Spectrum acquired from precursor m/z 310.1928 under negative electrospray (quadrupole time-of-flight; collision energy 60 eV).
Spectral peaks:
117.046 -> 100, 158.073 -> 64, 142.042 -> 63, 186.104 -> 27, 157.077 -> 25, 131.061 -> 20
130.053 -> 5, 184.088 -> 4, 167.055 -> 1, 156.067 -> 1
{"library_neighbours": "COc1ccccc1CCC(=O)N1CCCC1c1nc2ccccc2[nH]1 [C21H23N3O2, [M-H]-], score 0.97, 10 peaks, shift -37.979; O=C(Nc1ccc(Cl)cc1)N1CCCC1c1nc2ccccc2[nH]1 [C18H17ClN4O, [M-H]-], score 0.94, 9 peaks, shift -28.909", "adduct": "[M-H]-", "formula": "C19H25N3O", "precursor_ion": "C19H24N3O-", "fragments": "186.104 C11H12N3-; 184.088 C11H10N3-; 158.073 C9H8N3-; 157.077 C10H9N2-; 142.042 C8H4N3-; 131.061 C8H7N2-; 130.053 C8H6N2-; 117.046 C7H5N2-", "smiles": "O=C(CCC1CCCC1)N1CCCC1c1nc2ccccc2[nH]1"}
